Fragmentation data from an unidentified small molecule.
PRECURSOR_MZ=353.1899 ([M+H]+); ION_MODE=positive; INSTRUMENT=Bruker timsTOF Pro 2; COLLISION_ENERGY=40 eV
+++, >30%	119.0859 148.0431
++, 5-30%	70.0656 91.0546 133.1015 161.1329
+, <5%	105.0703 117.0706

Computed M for [M+H]+: 353.1899 - 1.0073 = 352.1826
Elemental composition C18H28N2O3S (+1.6 ppm, RDBE 6), picked from 46 formulas within 10 ppm.
With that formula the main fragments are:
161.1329 C12H17+, loss of C6H12N2O3S
148.0431 C5H10NO2S+, loss of C13H19NO
133.1015 C10H13+, loss of C8H16N2O3S
119.0859 C9H11+, loss of C9H18N2O3S
91.0546 C7H7+, loss of C11H22N2O3S; benzyl/tropylium
70.0656 C4H8N+, loss of C14H21NO3S; pyrrolinium (proline/pyrrolidine immonium)
In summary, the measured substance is CCc1ccc(C(C)(C)CNC(=O)C2CCCN2S(C)(=O)=O)cc1, of composition C18H28N2O3S.
